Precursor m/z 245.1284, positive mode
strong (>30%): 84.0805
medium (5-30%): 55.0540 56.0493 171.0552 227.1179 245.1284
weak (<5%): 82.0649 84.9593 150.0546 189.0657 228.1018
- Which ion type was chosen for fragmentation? [M+H]+
- Composition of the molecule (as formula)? C14H16N2O2
- Annotated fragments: 228.1018 C14H14NO2+, 227.1179 C14H15N2O+, 84.0805 C5H10N+, 56.0493 C3H6N+, 55.0540 C4H7+
- Which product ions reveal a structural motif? 84.0805 = tetrahydropyridinium (piperidine type)
- Notes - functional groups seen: carboxylic acid, secondary amine, benzene ring, indole, piperidine
- Any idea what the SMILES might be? O=C(O)c1ccc2[nH]cc(C3CCNCC3)c2c1
- Instrument: Orbitrap ID-X
- Which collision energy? NCE 30
